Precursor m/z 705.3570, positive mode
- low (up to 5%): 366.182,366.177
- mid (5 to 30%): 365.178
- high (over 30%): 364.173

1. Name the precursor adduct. [2M+Na]+
2. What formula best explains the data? C18H23N5O2
3. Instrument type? Bruker timsTOF Pro 2
4. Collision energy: 20 eV
5. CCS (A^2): 259.2
